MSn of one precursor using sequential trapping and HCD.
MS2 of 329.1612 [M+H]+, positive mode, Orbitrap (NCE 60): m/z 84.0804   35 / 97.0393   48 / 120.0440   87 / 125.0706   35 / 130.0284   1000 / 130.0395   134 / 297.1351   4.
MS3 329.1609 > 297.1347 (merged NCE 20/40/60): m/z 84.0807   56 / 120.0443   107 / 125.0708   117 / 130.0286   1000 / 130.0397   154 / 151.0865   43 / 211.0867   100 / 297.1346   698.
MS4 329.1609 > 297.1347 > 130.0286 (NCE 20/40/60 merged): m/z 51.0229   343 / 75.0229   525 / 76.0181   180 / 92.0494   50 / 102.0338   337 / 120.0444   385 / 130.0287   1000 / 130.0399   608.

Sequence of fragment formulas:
C17H21N4O3+ -(CH4O)-> C16H17N4O2+ -(C8H13N3O)-> C8H4NO+
- Molecular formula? C17H20N4O3
- Enter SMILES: COCCN1C(=O)NC2CN(C(=O)c3cccc(C#N)c3)CCC21
